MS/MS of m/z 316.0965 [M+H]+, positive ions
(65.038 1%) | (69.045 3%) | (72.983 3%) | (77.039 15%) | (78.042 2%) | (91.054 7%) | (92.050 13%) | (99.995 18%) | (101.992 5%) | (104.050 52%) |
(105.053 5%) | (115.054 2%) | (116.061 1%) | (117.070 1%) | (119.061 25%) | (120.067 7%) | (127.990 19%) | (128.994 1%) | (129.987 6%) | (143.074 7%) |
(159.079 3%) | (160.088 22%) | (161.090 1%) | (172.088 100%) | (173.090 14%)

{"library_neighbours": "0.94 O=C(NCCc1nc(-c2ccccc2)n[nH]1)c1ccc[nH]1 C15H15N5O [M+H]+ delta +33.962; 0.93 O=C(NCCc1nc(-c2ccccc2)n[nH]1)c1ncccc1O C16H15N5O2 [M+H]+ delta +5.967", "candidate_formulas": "C15H14ClN5O (+1.7 ppm), C12H15ClFN5O2 (-1.9 ppm), C14H15F2NO5 (-8.3 ppm), C10H11F6N5 (-8.4 ppm), C12H24Cl2NO2P (-9.4 ppm); 56 CHNOPSFCl formulas within 10 ppm", "formula": "C15H14ClN5O", "smiles": "O=C(NCCc1nc(-c2ccccc2)n[nH]1)c1cc(Cl)c[nH]1", "instrument": "Bruker timsTOF Pro 2", "collision_energy": "60 eV", "ccs": "175.8"}
